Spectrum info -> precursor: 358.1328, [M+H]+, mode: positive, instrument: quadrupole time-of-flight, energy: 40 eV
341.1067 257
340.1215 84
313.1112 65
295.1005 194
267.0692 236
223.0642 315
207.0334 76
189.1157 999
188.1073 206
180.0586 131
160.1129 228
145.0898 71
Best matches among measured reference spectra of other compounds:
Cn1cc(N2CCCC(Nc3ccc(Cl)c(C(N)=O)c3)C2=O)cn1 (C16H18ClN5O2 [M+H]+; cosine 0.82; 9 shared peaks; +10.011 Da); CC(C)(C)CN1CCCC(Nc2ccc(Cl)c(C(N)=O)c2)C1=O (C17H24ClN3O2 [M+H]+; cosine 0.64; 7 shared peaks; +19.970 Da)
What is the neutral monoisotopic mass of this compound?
357.1244
What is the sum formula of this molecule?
C19H20ClN3O2
Q: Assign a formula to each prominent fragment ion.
341.1067 C19H18ClN2O2+; 267.0692 C16H12ClN2+; 223.0642 C11H12ClN2O+
Neutral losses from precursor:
H3N (ammonia) to 341.1067
Compound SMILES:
C1CCC(Nc2ccc(Cl)c(C(N)=O)c2)C(=O)N1c1ccccc1C
